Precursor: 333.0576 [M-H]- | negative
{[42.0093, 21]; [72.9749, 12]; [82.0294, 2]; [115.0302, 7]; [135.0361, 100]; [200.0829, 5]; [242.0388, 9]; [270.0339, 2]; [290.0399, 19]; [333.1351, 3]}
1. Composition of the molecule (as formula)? C13H11FN6O2S
2. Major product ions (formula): 72.9749 C2HOS-
3. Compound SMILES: Cc1cc(NC(=O)CSc2nnnn2-c2ccccc2F)no1
4. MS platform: Orbitrap ID-X
5. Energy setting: stepped or merged NCE 15/20/60
